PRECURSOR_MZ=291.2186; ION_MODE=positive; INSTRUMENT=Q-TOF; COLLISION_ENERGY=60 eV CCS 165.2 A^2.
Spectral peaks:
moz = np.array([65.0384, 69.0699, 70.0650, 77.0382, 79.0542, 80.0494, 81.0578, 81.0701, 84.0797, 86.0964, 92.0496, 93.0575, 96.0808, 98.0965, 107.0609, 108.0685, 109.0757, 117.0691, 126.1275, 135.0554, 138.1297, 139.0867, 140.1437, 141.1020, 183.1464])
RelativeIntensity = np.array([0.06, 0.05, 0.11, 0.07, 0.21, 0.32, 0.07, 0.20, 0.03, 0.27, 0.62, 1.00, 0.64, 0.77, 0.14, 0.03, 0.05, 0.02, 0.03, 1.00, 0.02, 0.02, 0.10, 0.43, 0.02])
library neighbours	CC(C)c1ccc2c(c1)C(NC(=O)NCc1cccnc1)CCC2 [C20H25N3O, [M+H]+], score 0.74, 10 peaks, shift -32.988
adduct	[M+H]+
neutral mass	290.2107
candidate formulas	C13H27FN4O2 (-1.7 ppm), C16H26N4O (+2.3 ppm), C15H30O5 (+6.9 ppm); 8 CHNOPSFCl formulas within 10 ppm
formula	C16H26N4O
precursor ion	C16H27N4O+
fragments	135.0554 C7H7N2O+; 98.0965 C6H12N+; 93.0575 C6H7N+
smiles	CC(C)N1CCCC(CNC(=O)NCc2ccncc2)C1
